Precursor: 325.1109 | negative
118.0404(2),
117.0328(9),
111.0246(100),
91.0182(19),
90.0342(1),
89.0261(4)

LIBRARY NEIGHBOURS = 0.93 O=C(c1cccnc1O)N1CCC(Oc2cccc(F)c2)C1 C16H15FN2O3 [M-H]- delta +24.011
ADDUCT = [M-H]-
CANDIDATE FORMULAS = C17H15FN4O2 (+0.8 ppm), C14H19ClF4N2 (+2.7 ppm), C11H17F3N4O4 (-6.2 ppm); 55 CHNOPSFCl formulas within 10 ppm
FORMULA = C17H15FN4O2
PRECURSOR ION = C17H14FN4O2-
FRAGMENTS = 117.0328 C8H5O-, 91.0182 C6H3O-
NAME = 7-[3-(3-fluorophenoxy)pyrrolidine-1-carbonyl]-1H-1,2,3-benzotriazole
SMILES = O=C(c1cccc2nn[nH]c12)N1CCC(Oc2cccc(F)c2)C1
INSTRUMENT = Bruker timsTOF Pro 2
COLLISION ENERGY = 60 eV
CCS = 186.0
